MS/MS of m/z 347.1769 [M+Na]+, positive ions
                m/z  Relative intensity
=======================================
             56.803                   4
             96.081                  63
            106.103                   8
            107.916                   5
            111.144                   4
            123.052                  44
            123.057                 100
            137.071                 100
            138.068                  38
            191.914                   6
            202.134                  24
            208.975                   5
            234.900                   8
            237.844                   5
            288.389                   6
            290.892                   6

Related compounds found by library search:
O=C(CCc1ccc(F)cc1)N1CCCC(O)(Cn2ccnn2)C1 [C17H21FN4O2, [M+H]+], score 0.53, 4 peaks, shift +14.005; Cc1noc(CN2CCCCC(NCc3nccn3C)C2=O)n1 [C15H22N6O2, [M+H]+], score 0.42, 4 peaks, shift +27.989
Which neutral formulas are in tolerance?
C17H28N2O2S (+1.6 ppm), C22H25FO (-3.9 ppm), C14H32N2O2S2 (-8.8 ppm), C13H24N8S (+9.9 ppm); 27 CHNOPSFCl formulas within 10 ppm
Give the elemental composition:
C17H28N2O2S
For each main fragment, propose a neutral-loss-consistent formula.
138.068 C8H10O2+; 137.071 C7H9N2O+; 123.057 C6H7N2O+; 123.052 C4H8N2NaO+; 96.081 C6H10N+
Sum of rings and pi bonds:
5
Proposed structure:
CC(=O)NC(CC1CCC1)C(=O)N1CCSC2CCCCC21
Which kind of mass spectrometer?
Bruker timsTOF Pro 2
Collision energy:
40 eV
CCS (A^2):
268.8
